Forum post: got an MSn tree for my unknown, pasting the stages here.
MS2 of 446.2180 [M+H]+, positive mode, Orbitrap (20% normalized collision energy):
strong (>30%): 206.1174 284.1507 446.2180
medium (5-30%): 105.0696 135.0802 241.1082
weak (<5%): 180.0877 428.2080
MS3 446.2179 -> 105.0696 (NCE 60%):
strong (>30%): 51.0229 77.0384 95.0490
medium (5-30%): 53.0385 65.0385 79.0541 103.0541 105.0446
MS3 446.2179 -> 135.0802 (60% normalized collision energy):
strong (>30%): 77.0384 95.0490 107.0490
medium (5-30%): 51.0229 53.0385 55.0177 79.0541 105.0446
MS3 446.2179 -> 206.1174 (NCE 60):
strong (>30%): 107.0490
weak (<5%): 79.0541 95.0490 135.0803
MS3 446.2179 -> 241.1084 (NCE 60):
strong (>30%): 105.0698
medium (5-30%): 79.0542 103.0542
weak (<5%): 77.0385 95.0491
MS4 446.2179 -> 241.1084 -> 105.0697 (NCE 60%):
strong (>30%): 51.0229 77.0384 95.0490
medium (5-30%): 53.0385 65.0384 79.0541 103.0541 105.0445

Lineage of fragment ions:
C25H28N5O3+ -(C17H19N5O3)-> C8H9+
C25H28N5O3+ -(C16H17N5O2)-> C9H11O+
C25H28N5O3+ -(C13H12N4O)-> C12H16NO2+
C25H28N5O3+ -(C12H15NO2)-> C13H13N4O+ -(C5H4N4O)-> C8H9+
1. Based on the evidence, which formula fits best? C25H27N5O3
2. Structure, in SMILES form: CCOc1ccc(CC(=O)NCCn2ncc3c(=O)n(Cc4ccccc4C)cnc32)cc1
